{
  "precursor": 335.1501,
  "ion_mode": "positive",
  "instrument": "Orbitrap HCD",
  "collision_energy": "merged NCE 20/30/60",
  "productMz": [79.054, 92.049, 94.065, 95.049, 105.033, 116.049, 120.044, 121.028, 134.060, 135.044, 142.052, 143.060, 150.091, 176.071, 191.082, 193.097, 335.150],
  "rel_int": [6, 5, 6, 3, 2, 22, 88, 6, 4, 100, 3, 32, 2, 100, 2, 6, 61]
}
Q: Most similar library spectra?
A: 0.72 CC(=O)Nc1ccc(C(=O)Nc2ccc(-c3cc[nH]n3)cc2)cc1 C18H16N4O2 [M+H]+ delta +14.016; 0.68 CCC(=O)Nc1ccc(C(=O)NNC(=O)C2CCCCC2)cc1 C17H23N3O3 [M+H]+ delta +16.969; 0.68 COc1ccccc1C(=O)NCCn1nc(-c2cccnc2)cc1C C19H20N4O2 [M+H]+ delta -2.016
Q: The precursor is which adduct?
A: [M+H]+
Q: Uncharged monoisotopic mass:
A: 334.1430
Q: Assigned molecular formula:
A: C19H18N4O2
Q: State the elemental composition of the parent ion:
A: C19H19N4O2+
Q: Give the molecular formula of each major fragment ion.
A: 193.097 C10H13N2O2+, 176.071 C10H10NO2+, 143.060 C9H7N2+, 120.044 C7H6NO+, 116.049 C8H6N+, 94.065 C6H8N+, 92.049 C6H6N+, 79.054 C6H7+
Q: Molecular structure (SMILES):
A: CCC(=O)Nc1ccc(C(=O)NN=Cc2c[nH]c3ccccc23)cc1
